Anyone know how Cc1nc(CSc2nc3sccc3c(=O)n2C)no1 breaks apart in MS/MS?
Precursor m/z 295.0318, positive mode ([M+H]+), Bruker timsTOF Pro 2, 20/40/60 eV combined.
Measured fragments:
93.0451	19
95.9906	16
110.0060	18
124.9931	35
126.0007	25
135.9855	14	C6H2NOS+
138.0010	34
162.9962	31	C7H3N2OS+
165.0121	89	C7H5N2OS+
167.9575	47	C6H2NOS2+
180.0229	11
198.9998	100	C7H7N2OS2+
200.9961	12
220.0414	21
235.9949	17
253.0217	41	C9H9N4OS2+
295.0323	82	C11H11N4O2S2+
Collision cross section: 157.5
